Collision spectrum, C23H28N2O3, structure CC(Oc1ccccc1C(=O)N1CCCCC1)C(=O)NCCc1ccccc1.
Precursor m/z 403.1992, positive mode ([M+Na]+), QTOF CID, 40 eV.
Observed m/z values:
strong (>30%): 226.0827 [C12H13NNaO2+] 227.0922 [C12H14NNaO2+] 318.1102 [C18H17NNaO3+] 403.1984 [C23H28N2NaO3+]
medium (5-30%): 106.0664 [C7H8N+] 228.0985 [C12H15NNaO2+] 254.1137 [C14H17NNaO2+]
weak (<5%): 229.1068 [C12H16NNaO2+] 254.1193 [C16H16NO2+] 282.1084 [C15H17NNaO3+] 282.1136 [C17H16NO3+]
CCS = 189.6
